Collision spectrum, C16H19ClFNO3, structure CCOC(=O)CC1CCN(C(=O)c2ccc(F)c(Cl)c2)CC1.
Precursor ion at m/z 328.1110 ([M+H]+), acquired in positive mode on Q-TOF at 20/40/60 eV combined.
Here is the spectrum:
108.9843 0.05 (C6H2Cl+), 128.9906 0.46 (C6H3ClF+), 156.9856 1.00 (C7H3ClFO+), 282.0696 0.07 (C14H14ClFNO2+), 328.1116 0.30 (C16H20ClFNO3+)
CCS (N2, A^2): 179.1
